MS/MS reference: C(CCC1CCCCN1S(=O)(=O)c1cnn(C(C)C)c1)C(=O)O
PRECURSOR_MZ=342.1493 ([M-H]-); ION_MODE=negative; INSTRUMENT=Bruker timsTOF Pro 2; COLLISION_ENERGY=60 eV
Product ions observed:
- large (over 30%): 109.0763
- medium (5 to 30%): 77.9642, 93.0459, 102.9731, 173.0391
- small (up to 5%): 79.9562, 91.9817, 232.0621
Collision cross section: 187.3
